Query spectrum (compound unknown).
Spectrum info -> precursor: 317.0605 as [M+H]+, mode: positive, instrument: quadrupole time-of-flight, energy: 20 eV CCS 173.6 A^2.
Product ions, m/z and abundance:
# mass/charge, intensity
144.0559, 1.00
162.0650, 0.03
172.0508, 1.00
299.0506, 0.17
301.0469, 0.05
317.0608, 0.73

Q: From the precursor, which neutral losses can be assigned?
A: H2O (water) to 299.0506
Q: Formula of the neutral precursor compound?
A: C15H10ClFN4O
Q: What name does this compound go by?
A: N-(3-chloro-5-fluorophenyl)-4-(1H-pyrazol-1-yl)pyridine-2-carboxamide
Q: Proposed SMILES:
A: c1ccn(-c2ccnc(C(=O)Nc3cc(F)cc(Cl)c3)c2)n1
